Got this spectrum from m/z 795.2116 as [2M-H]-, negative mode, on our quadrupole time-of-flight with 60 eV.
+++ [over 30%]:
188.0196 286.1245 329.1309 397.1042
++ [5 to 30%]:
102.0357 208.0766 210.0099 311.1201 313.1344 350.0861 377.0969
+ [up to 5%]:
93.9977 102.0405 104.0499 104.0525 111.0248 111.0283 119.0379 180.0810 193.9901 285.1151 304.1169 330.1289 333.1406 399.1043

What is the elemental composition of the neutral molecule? C21H19FN2O3S
Give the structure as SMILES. CNS(=O)(=O)c1cc(C(=O)NC(c2ccccc2)c2ccccc2)ccc1F
